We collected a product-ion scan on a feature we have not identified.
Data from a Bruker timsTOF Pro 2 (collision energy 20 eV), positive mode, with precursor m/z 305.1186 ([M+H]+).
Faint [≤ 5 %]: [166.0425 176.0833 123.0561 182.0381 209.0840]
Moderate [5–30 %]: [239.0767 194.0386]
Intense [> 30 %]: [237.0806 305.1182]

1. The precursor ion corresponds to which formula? C13H17N6OS+
2. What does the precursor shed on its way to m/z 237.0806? C3H4N2
3. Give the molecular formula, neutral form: C13H16N6OS
4. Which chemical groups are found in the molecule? secondary amine, pyrazole, pyrimidine
5. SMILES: CCc1nn2c(=O)cc(CNCCn3cccn3)nc2s1
